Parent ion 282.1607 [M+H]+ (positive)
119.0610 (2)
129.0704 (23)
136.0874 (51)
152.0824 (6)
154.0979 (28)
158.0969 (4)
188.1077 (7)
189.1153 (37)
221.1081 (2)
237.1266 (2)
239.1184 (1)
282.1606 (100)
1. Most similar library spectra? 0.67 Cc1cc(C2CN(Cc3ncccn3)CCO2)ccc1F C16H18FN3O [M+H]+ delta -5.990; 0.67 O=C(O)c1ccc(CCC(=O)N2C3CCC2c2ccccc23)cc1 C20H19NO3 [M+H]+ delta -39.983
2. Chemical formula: C17H19N3O
3. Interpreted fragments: 189.1153 C12H15NO+; 188.1077 C12H14NO+; 158.0969 C11H12N+; 154.0979 C7H12N3O+; 152.0824 C7H10N3O+; 136.0874 C7H10N3+; 129.0704 C10H9+
4. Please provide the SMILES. c12ccccc1C1(CC2)CN(Cc2ncccn2)CCO1
5. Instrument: Bruker timsTOF Pro 2
6. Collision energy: 20 eV
7. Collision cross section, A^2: 165.1
